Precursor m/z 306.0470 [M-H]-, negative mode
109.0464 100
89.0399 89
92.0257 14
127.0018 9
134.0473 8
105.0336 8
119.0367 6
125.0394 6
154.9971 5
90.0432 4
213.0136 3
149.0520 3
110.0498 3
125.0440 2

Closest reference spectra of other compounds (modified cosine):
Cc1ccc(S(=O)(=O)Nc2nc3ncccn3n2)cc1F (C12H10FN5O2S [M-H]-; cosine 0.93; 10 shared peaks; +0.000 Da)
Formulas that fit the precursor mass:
C13H14N3O2PS (-0.5 ppm), C12H10FN5O2S (+1.1 ppm), C17H7F2N3O (-4.7 ppm), C8H18FNO6S2 (-5.5 ppm), C7H16F2N3O4PS (-8.0 ppm); 61 CHNOPSFCl formulas within 10 ppm
Which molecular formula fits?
C12H10FN5O2S
Fragment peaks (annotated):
127.0018 C6H4FS-, 109.0464 C7H6F-, 89.0399 C7H5-
Precursor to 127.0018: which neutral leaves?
C6H5N5O2
Name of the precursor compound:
3-fluoro-2-methyl-N-{[1,2,4]triazolo[1,5-a]pyrimidin-2-yl}benzene-1-sulfonamide
Identify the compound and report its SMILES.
Cc1c(F)cccc1S(=O)(=O)Nc1nc2ncccn2n1
Instrument:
Bruker timsTOF Pro 2
Energy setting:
60 eV
Collision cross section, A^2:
164.9
